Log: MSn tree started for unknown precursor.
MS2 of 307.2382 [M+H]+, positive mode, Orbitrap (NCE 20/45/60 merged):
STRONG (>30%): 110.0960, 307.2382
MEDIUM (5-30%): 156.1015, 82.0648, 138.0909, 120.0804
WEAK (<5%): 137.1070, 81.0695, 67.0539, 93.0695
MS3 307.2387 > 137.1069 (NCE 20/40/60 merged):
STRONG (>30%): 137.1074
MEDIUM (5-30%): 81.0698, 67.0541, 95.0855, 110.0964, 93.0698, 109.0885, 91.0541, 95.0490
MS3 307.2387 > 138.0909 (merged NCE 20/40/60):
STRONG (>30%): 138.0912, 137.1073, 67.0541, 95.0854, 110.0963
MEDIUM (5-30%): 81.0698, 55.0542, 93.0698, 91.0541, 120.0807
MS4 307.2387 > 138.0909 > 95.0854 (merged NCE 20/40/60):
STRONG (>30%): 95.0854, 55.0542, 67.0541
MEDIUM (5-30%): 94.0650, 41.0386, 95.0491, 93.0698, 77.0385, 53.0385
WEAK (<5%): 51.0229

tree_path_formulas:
C18H31N2O2+ -(C10H18O2)-> C8H13N2+
C18H31N2O2+ -(C10H19NO)-> C8H12NO+ -(CHNO)-> C7H11+
formula: C18H30N2O2
smiles: O=C(NC1CCC2(CCOCC2)CC1)C12CCCC1NCC2
name: rac-(3aR,6aS)-N-{3-oxaspiro[5.5]undecan-9-yl}-octahydrocyclopenta[b]pyrrole-3a-carboxamide
